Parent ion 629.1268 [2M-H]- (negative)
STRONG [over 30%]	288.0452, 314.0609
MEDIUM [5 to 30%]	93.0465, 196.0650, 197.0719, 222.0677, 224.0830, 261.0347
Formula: C15H13N3O3S
Precursor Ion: C30H25N6O6S2-
Smiles: C#CCNS(=O)(=O)c1cccc(C(=O)Nc2ccncc2)c1
Instrument: Bruker timsTOF Pro 2
Collision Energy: 20/40/60 eV combined
Ccs: 236.1
